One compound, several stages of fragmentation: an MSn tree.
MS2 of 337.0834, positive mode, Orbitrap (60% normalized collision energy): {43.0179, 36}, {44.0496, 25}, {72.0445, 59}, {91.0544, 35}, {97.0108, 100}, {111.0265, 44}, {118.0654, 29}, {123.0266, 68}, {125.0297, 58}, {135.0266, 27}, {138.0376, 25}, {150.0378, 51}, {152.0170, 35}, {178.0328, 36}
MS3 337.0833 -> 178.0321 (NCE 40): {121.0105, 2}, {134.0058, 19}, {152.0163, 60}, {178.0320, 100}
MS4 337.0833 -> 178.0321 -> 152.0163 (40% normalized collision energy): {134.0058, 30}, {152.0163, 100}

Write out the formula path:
C13H16F3N2O3S+ -(C4H8F3NO2)-> C9H8NOS+ -(C2H2)-> C7H6NOS+
adduct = [M+H]+
formula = C13H15F3N2O3S
smiles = O=C(CC(=O)N1CCOC(c2cccs2)C1)NCC(F)(F)F
